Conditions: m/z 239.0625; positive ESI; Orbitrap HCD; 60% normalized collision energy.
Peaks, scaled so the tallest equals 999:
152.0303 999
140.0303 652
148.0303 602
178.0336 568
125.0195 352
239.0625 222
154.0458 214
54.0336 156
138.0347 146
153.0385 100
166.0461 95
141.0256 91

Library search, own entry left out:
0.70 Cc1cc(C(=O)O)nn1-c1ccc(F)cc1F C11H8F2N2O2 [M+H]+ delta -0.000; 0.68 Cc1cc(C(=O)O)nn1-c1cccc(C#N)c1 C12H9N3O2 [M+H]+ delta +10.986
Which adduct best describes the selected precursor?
[M+H]+
Deduce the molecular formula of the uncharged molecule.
C11H8F2N2O2
Give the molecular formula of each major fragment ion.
178.0336 C9H4F2N2+
Annotated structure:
Cc1cc(C(=O)O)nn1-c1c(F)cccc1F
